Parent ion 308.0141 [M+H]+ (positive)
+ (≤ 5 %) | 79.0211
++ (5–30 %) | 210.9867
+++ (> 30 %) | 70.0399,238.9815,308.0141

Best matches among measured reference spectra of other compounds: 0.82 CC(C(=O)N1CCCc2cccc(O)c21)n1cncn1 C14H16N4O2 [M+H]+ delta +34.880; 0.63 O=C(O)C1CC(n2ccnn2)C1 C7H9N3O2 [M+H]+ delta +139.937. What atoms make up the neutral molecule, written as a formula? C11H10BrN5O. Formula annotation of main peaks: 238.9815 C9H8BrN2O+; 210.9867 C8H8BrN2+; 70.0399 C2H4N3+. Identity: N'-(3-bromobenzylidene)-2-(1H-1,2,4-triazol-1-yl)acetohydrazide. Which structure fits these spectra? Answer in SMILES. O=C(Cn1cncn1)NN=Cc1cccc(Br)c1. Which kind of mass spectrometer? Orbitrap ID-X. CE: NCE 20.
